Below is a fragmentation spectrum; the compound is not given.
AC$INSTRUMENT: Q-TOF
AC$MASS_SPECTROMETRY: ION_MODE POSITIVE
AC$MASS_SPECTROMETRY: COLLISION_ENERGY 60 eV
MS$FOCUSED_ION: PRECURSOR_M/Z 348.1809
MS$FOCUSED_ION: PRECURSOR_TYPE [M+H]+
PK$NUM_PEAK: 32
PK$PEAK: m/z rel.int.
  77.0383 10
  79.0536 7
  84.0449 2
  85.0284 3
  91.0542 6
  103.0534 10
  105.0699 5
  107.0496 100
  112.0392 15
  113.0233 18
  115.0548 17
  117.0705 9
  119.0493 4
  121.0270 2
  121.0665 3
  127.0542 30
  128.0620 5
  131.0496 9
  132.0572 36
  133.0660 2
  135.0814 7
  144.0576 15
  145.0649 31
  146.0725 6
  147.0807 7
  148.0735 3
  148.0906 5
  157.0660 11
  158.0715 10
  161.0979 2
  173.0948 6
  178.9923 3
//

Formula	C19H25NO5
Smiles	CCOc1ccc(C2(CNC(=O)C3CC3C(=O)O)CCOCC2)cc1
